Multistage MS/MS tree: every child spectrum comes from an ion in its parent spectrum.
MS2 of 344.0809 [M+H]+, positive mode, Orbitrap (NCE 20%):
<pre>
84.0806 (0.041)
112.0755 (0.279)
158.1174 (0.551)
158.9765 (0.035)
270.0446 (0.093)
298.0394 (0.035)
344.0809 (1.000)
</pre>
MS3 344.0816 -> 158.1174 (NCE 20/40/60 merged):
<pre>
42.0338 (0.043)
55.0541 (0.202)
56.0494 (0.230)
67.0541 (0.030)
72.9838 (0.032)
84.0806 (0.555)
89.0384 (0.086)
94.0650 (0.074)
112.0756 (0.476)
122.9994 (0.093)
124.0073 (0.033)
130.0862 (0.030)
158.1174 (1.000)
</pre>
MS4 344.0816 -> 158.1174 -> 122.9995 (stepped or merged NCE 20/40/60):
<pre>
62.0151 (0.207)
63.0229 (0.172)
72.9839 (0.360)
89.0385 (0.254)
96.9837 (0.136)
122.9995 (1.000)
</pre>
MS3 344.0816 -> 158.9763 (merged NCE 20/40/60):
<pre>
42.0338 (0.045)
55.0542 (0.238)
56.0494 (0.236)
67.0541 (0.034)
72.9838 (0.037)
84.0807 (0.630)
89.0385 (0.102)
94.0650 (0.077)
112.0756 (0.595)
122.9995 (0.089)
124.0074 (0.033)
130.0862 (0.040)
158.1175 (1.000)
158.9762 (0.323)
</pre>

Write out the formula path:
C16H20Cl2NO3+ -(C8H4Cl2O)-> C8H16NO2+
C16H20Cl2NO3+ -(C9H15NO3)-> C7H5Cl2+
Candidate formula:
C16H19Cl2NO3
Q: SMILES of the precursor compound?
CCOC(=O)C1CCN(C(=O)Cc2ccc(Cl)c(Cl)c2)CC1
